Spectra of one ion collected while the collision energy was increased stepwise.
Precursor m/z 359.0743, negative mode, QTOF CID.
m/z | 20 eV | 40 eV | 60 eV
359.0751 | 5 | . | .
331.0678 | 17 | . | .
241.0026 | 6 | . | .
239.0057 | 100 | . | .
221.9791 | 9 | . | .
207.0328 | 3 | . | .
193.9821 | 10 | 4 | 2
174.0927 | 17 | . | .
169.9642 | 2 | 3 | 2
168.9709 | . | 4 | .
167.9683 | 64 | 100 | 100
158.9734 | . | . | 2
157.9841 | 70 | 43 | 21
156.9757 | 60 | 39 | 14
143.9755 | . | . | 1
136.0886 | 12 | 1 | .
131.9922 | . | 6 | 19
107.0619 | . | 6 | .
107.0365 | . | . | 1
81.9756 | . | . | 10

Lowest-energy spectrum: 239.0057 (C10H8ClN2OS-) on top. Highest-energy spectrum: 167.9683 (C7H3ClNS-) on top.
Adduct: [M-H]-
Fragments: 331.0678 C17H16ClN2OS-, 239.0057 C10H8ClN2OS-, 167.9683 C7H3ClNS-, 136.0886 C7H10N3-, 131.9922 C7H2NS-
Formula: C17H17ClN4OS
Smiles: C#CCCC1(CCNC(=O)CCc2nc3cc(Cl)ccc3s2)N=N1
